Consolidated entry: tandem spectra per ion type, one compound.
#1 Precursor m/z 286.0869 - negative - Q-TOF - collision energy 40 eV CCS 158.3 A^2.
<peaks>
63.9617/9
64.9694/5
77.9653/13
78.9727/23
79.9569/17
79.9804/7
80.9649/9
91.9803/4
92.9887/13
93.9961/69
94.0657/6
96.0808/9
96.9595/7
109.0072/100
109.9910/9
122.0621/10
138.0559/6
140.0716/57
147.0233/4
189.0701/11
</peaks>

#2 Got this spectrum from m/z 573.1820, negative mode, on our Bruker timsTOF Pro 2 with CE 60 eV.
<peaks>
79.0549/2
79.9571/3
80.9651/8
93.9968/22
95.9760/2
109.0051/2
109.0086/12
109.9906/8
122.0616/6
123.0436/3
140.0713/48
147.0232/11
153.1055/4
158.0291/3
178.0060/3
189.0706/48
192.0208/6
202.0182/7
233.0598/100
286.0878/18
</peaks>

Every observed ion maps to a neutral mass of 287.0942 from 286.0869 as [M-H]-; 287.0946 from 573.1820 as [2M-H]-.
Formula: C11H17N3O4S
Fragments: from the [2M-H]- precursor, 233.0598 C8H13N2O4S-, 189.0706 C7H13N2O2S-, 147.0232 C4H7N2O2S-, 140.0713 C7H10NO2-, 93.9968 CH4NO2S-
Name: rac-(1R,4S,5S)-2-[(2-cyanoethyl)(methyl)sulfamoyl]-5-methyl-2-azabicyclo[2.1.1]hexane-1-carboxylic acid
Smiles: CC1C2CN(S(=O)(=O)N(C)CCC#N)C1(C(=O)O)C2
